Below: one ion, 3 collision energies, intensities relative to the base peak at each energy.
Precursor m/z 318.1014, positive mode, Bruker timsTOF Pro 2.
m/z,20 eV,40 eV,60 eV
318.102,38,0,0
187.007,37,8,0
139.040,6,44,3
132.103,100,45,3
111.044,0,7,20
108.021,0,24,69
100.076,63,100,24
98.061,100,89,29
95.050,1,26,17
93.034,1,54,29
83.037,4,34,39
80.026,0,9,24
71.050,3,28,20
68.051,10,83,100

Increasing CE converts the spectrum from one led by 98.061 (C5H8NO+) to one led by 68.051 (C4H6N+).
1. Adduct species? [M+H]+
2. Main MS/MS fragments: 187.007 C7H7O4S+; 132.103 C6H14NO2+; 111.044 C6H7O2+; 108.021 C6H4O2+; 100.076 C5H10NO+; 98.061 C5H8NO+; 95.050 C6H7O+; 93.034 C6H5O+
3. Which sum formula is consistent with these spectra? C13H19NO6S
4. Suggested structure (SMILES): COc1cccc(O)c1S(=O)(=O)N1CC(OC)C(OC)C1
